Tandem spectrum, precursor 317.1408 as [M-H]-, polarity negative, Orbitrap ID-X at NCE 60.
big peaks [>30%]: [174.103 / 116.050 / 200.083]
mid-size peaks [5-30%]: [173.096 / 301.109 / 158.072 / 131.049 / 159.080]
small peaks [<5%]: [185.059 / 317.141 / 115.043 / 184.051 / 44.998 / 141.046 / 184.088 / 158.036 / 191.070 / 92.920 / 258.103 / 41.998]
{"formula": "C19H18N4O", "smiles": "CC(C)c1nc2ccc(NC(=O)c3cccc4[nH]ccc34)cc2[nH]1", "name": "EiM08-38465"}
